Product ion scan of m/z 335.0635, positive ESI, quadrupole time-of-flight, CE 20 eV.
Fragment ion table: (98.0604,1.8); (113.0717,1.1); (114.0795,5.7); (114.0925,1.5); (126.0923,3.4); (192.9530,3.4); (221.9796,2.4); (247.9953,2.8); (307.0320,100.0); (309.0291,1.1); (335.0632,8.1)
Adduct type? [M+H]+. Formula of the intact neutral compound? C13H16ClFN2O3S. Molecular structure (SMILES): c1cc(Cl)c(S(=O)(=O)N2CC(NC3CCOC3)C2)cc1F.
